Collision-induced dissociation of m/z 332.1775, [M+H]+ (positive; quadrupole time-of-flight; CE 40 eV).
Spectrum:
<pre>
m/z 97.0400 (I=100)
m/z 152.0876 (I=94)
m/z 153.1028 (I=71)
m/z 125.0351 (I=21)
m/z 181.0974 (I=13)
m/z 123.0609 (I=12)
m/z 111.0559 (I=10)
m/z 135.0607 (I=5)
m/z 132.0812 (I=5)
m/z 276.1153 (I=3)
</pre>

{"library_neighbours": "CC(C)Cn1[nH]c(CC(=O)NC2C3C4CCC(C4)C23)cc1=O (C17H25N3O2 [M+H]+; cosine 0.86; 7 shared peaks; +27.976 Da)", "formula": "C18H22FN3O2", "smiles": "CC(C)Cn1[nH]c(CC(=O)N2CCc3ccc(F)cc3C2)cc1=O"}
